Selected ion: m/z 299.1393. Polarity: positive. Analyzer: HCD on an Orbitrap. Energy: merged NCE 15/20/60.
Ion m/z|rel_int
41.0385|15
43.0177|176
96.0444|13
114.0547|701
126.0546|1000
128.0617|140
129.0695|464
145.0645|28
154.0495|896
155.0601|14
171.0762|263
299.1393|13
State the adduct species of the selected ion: [M+H]+
Write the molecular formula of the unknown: C17H18N2O3
Q: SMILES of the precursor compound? Cc1cc(COCC(=O)N2C3CCC2c2ccccc23)no1
Which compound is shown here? 1-{11-azatricyclo[6.2.1.0,2,7]undeca-2,4,6-trien-11-yl}-2-[(5-methyl-1,2-oxazol-3-yl)methoxy]ethan-1-one
